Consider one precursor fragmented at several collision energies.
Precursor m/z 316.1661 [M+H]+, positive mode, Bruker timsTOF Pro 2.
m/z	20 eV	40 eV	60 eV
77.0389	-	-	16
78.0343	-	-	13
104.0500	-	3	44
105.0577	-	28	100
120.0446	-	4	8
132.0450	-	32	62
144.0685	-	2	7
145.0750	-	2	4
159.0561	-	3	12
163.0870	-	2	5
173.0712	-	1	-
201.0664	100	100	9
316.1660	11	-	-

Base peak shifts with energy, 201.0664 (C11H9N2O2+) first, then 105.0577 (C7H7N+) at the top of the ramp.
Fragments: 201.0664 C11H9N2O2+; 159.0561 C9H7N2O+; 132.0450 C8H6NO+; 105.0577 C7H7N+; 104.0500 C7H6N+; 78.0343 C5H4N+; 77.0389 C6H5+
Formula: C17H21N3O3
Name: N-methyl-N-(oxan-4-yl)-4-{[(1,2-oxazol-3-yl)methyl]amino}benzamide
Smiles: CN(C(=O)c1ccc(NCc2ccon2)cc1)C1CCOCC1
